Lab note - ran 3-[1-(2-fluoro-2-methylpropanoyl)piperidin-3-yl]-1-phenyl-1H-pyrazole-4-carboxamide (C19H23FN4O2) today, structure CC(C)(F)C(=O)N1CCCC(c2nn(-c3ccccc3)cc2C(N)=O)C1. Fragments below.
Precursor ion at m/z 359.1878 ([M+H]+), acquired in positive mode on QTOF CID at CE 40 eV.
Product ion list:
195.0921(5) / 197.1081(8) / 209.1079(68) / 225.1029(18) / 226.1342(23) / 236.1191(20) / 237.1027(15) / 252.1134(18) / 253.1212(10) / 253.1455(7) / 254.1296(100) / 266.1293(7) / 276.1498(6) / 294.1611(56) / 304.1445(10) / 322.1557(16)
CCS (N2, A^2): 183.7
